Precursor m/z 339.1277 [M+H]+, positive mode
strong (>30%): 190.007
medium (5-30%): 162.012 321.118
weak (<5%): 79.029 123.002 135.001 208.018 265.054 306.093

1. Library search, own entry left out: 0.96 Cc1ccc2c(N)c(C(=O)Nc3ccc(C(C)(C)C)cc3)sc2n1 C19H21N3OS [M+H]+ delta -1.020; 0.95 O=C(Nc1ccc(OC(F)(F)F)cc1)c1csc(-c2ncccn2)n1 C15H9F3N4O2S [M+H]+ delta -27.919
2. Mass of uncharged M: 338.1201
3. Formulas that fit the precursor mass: C18H24ClO2P (+0.5 ppm), C18H18N4OS (+0.9 ppm), C14H23FO6S (+1.4 ppm), C17H23ClN2OS (-4.6 ppm); 71 CHNOPSFCl formulas within 10 ppm
4. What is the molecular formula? C18H18N4OS
5. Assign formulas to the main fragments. 321.118 C18H17N4S+; 190.007 C8H4N3OS+; 162.012 C7H4N3S+
6. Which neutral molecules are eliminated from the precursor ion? H2O (water) to 321.118
7. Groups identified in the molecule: amide; benzene ring; thiazole
8. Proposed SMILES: CC(C)(C)c1ccc(NC(=O)c2csc(-c3cnccn3)n2)cc1
9. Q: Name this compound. N-(4-tert-butylphenyl)-2-(pyrazin-2-yl)-1,3-thiazole-4-carboxamide
10. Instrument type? Bruker timsTOF Pro 2
11. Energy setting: 40 eV
12. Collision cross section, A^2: 188.7
